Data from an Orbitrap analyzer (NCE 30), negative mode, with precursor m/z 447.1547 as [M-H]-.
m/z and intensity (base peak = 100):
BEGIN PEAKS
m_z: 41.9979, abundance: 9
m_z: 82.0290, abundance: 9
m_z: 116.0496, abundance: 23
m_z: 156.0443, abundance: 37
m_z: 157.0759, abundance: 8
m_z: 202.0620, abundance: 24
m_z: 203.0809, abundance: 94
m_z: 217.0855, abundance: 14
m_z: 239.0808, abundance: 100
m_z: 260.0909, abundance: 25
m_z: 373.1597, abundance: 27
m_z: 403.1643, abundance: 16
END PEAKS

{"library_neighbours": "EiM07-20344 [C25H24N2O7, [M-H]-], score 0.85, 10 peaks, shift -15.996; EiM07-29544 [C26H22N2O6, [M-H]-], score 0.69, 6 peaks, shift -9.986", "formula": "C25H24N2O6", "groups": "carboxylic acid, amide, methoxy, benzene ring, indole", "smiles": "COc1cc(C)cc2oc(=O)c(CC(=O)NC(Cc3c[nH]c4ccccc34)C(=O)O)c(C)c12", "name": "EiM07-29535"}
